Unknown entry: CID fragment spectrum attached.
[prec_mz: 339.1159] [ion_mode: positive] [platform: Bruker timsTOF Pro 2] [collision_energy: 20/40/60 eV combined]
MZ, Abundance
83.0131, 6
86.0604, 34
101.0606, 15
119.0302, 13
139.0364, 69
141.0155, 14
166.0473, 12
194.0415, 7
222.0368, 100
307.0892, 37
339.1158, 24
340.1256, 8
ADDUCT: [M+H]+
NEUTRAL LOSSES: CH4O (methanol) to 307.0892
FORMULA: C16H16F2N2O4
GROUPS: ester; amide; methoxy; benzene ring; aryl fluoride
SMILES: o1cc(CC(=O)NCCCC(=O)OC)nc1-c1ccc(F)c(F)c1
